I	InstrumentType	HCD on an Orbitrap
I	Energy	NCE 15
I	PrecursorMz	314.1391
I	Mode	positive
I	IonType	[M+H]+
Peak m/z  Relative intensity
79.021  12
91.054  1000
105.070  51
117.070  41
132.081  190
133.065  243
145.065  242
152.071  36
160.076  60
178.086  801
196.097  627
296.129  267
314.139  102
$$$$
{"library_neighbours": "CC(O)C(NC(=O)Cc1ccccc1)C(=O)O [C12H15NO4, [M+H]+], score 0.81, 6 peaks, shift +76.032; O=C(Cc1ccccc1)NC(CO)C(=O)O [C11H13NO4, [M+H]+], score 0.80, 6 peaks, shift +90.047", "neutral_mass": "313.1314", "candidate_formulas": "C11H19N7O2S (-0.9 ppm), C18H19NO4 (+1.3 ppm), C10H23N3O6S (+3.4 ppm); 16 CHNOPSFCl formulas within 5 ppm", "formula": "C18H19NO4", "fragments": "296.129 C18H18NO3+; 196.097 C10H14NO3+; 178.086 C10H12NO2+; 133.065 C9H9O+; 91.054 C7H7+", "neutral_losses": "H2O (water) to 296.129", "diagnostic_ions": "91.054 = benzyl/tropylium", "class": "Phenylpropanoids and polyketides > Phenylpropanoic acids", "smiles": "O=C(O)C(Cc1ccccc1)CN(O)C(=O)Cc1ccccc1", "name": "CPA inhibitor"}
